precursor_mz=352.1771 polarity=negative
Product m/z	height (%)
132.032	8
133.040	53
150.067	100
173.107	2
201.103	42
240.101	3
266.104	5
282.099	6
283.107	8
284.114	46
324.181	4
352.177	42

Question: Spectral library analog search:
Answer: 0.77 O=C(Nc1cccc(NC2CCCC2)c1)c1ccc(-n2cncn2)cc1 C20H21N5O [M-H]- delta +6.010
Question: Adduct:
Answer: [M-H]-
Question: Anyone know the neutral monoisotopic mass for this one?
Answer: 353.1852
Question: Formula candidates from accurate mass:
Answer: C19H31NOS2 (-0.9 ppm), C16H29F2NO3S (+2.1 ppm), C19H23N5O2 (-2.3 ppm), C11H25ClFN9O (-3.1 ppm), C13H28ClN5O4 (+3.9 ppm); 18 CHNOPSFCl formulas within 5 ppm
Question: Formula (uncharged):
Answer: C19H23N5O2
Question: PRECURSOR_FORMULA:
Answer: C19H22N5O2-
Question: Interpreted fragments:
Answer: 284.114 C14H14N5O2-, 150.067 C7H8N3O-, 133.040 C7H5N2O-
Question: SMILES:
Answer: c1(C(C)C)cc(NC(=O)c2ccc3c(c2)[nH]c(=O)n3C2CCCC2)n[nH]1
Question: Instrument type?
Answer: Orbitrap ID-X
Question: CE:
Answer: NCE 45%
